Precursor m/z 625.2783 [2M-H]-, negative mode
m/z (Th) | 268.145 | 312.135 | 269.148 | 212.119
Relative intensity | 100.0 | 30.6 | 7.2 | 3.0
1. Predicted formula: C17H19N3O3
2. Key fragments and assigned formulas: 312.135 C17H18N3O3-; 268.145 C16H18N3O-; 212.119 C13H14N3-
3. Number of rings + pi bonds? 10
4. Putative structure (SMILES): CC(C(=O)O)C(=O)N1CCN(c2cncc3ccccc23)CC1
5. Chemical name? 3-[4-(isoquinolin-4-yl)piperazin-1-yl]-2-methyl-3-oxopropanoic acid
6. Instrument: Bruker timsTOF Pro 2
7. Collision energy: 20 eV
8. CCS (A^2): 241.2
